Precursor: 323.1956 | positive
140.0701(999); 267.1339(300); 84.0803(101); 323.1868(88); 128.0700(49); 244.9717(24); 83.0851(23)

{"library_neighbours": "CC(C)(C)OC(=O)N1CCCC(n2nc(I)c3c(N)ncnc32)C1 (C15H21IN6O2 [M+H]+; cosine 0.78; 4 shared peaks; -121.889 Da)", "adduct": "[M+H]+", "formula": "C17H26N2O4", "neutral_losses": "C4H8 (butene) to 267.1339", "diagnostic_ions": "84.0803 = tetrahydropyridinium (piperidine type)", "rdbe": "6", "groups": "carbamate; pyridine; piperidine", "smiles": "Cc1cc(OC2CCN(C(=O)OC(C)(C)C)CC2)cc(=O)n1C", "instrument": "Orbitrap ID-X", "collision_energy": "NCE 30%"}
